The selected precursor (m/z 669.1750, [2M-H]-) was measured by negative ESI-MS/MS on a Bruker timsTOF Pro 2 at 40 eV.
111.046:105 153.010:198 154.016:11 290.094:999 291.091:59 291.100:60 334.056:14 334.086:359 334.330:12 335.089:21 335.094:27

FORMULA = C17H18ClNO4
SMILES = CC(c1ccc(C(=O)O)o1)N1CCOC(c2ccc(Cl)cc2)C1
